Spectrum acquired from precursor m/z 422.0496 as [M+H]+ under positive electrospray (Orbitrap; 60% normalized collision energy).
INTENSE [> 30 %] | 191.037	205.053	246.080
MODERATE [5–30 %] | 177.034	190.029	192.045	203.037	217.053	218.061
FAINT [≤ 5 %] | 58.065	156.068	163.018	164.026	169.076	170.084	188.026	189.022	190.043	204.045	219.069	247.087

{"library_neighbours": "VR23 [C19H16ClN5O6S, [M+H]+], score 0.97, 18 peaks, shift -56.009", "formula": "C19H17Cl2N3O2S", "fragments": "246.080 C13H13ClN3+, 217.053 C12H10ClN2+, 205.053 C11H10ClN2+, 203.037 C11H8ClN2+, 191.037 C10H8ClN2+", "groups": "sulfonamide; benzene ring; pyridine; piperazine; aryl chloride", "smiles": "O=S(=O)(c1ccc(Cl)cc1)N1CCN(c2ccnc3cc(Cl)ccc23)CC1"}
